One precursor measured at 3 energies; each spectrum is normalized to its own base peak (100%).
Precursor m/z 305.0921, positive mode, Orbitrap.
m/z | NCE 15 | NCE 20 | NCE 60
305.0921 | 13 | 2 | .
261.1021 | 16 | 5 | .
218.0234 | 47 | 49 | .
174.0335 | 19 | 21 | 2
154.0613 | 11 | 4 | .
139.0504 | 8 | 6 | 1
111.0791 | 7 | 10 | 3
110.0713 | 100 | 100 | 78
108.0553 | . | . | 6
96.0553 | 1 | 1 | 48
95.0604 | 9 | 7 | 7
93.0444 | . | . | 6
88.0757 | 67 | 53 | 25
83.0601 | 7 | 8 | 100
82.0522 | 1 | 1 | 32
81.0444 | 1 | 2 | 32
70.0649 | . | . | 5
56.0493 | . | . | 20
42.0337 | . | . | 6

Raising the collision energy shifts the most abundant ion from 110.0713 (C5H8N3+) to 83.0601 (C4H7N2+).
Give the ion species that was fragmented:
[M+H]+
Write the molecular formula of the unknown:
C10H16N4O5S
Top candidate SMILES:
S(=O)(=O)(NC(C(=O)O)c1ccnn1C)N1CCOCC1
